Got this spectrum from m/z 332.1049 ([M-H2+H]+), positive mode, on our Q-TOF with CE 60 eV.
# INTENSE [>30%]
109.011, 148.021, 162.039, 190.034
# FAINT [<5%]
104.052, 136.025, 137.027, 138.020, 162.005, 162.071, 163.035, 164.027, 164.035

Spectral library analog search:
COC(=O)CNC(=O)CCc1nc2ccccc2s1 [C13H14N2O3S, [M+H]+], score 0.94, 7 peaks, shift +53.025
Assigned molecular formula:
C16H19N3O3S
Fragment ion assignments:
162.039 C9H8NS+; 148.021 C8H6NS+; 109.011 C6H5S+
Rings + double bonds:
9
Can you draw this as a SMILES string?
c1cccc2c1SC1(C(=O)NCC(C)(C)C(N)=O)CCC(=O)N21
